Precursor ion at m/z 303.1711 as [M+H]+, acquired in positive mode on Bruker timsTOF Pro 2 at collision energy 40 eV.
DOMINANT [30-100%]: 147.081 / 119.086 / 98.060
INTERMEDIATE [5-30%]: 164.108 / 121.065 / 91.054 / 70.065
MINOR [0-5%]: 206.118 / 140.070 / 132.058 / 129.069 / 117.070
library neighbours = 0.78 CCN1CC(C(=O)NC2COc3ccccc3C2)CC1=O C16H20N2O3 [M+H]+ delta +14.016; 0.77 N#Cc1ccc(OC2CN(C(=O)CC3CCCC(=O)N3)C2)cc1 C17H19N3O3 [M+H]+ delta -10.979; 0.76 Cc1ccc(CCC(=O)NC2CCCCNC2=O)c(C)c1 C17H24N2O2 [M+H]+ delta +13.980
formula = C17H22N2O3
fragments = 206.118 C12H16NO2+; 164.108 C10H14NO+; 147.081 C10H11O+; 121.065 C8H9O+; 119.086 C9H11+; 98.060 C5H8NO+; 91.054 C7H7+; 70.065 C4H8N+
diagnostic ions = 91.054 = benzyl/tropylium
smiles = Cc1cccc2c1OCC(NC(=O)CC1CCCC(=O)N1)C2
